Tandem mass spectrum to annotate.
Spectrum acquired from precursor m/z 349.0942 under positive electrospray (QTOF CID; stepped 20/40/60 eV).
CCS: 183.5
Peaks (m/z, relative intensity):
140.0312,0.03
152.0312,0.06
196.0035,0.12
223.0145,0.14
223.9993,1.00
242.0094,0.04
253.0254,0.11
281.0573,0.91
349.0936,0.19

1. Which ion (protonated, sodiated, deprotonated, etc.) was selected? [M+H]+
2. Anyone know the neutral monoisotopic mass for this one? 348.0856
3. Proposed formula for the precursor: C16H15F2N4OS+
4. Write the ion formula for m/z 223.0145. C10H5F2N2S+
5. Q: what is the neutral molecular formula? C16H14F2N4OS
6. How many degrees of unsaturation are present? 11
7. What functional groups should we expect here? amide, benzene ring, imidazole, thiazole, aryl fluoride
8. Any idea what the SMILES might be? C(=O)(NCCCn1ccnc1)c1csc(-c2c(F)cccc2F)n1
9. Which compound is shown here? 2-(2,6-difluorophenyl)-N-[3-(1H-imidazol-1-yl)propyl]-1,3-thiazole-4-carboxamide
